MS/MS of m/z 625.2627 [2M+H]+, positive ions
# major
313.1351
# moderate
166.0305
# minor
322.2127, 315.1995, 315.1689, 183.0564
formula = C18H17FN2O2
smiles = c1ccccc1C1CCN(C(=O)c2cc(C(N)=O)ccc2F)C1
instrument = Bruker timsTOF Pro 2
collision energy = stepped 20/40/60 eV
ccs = 243.7
